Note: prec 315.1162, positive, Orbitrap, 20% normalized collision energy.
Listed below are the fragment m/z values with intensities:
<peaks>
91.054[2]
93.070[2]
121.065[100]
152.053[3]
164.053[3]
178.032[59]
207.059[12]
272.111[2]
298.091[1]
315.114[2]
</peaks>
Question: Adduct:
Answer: [M+H]+
Question: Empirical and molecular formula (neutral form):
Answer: C17H18N2O2S
Question: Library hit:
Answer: 4-ETHYL-N-[(2-METHOXYPHENYL)METHYL]-4H-THIENO[3,2-B]PYRROLE-5-CARBOXAMIDE
Question: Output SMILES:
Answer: CCn1c(C(=O)NCc2ccccc2OC)cc2sccc21
